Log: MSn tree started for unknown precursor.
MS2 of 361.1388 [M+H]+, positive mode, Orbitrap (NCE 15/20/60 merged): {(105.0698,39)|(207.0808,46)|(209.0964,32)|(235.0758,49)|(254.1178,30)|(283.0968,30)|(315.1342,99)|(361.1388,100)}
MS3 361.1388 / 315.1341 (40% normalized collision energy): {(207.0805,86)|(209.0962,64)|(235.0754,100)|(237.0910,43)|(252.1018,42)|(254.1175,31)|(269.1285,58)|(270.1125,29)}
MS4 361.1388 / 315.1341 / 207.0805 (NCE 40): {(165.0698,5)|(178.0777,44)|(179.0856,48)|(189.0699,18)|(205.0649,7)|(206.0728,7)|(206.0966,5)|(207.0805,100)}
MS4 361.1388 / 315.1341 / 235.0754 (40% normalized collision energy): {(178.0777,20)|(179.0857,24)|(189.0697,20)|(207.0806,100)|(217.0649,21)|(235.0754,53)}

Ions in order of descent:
C18H21N2O6+, minus CH2O2 gives C17H19N2O4+, minus CH8N2O2 gives C16H11O2+
1. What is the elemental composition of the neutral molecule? C18H20N2O6
2. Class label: Carboxylic acids and derivatives / Amino acids, peptides, and analogues
3. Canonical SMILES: NC(Cc1ccc(O)c(-c2cc(CC(N)C(=O)O)ccc2O)c1)C(=O)O
4. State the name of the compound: L,L-dityrosine
